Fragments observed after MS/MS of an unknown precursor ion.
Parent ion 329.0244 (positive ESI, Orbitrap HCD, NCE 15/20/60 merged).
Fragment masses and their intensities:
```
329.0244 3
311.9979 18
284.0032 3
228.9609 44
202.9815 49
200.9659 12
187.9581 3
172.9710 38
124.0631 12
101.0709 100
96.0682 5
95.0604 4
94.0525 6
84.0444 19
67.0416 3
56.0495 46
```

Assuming [M+H]+, what neutral mass results? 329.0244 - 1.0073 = 328.0171 Da.
Allowing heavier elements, C11H13BrN4O3 fits at +0.1 ppm (RDBE 7).
Top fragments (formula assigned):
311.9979 C11H11BrN3O3+, loss of ammonia (H3N)
228.9609 C7H6BrN2O2+, loss of C4H8N2O
202.9815 C6H8BrN2O+, loss of C5H6N2O2
172.9710 C5H6BrN2+, loss of C6H8N2O3
101.0709 C4H9N2O+, loss of C7H5BrN2O2
84.0444 C4H6NO+, loss of C7H8BrN3O2
56.0495 C3H6N+, loss of C8H8BrN3O3
Fragment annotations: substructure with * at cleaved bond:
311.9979 *C(=O)C1(NC(=O)Nc2cc(Br)cn(C)c2=O)CC1
228.9609 *C(=O)Nc1cc(Br)cn(C)c1=O
202.9815 *Nc1cc(Br)cn(C)c1=O
101.0709 *NC1(C(N)=O)CC1
Pretty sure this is 1-{[(5-bromo-1-methyl-2-oxo-1,2-dihydropyridin-3-yl)carbamoyl]amino}cyclopropane-1-carboxamide, C11H13BrN4O3, SMILES N(C(=O)NC1(C(N)=O)CC1)c1cc(Br)cn(C)c1=O.
Closely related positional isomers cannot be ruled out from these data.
